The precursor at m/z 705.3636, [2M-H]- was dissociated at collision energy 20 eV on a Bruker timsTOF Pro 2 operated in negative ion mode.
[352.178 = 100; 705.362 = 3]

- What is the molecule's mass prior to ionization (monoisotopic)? 353.1852
- Formula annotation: C19H23N5O2
- Parent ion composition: C38H45N10O4-
- Assign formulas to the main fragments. 352.178 C19H22N5O2-
